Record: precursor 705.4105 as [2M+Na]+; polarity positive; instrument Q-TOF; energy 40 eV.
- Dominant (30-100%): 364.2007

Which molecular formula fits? C20H27N3O2. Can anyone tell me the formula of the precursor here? C40H54N6NaO4+. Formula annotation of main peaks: 364.2007 C20H27N3NaO2+.
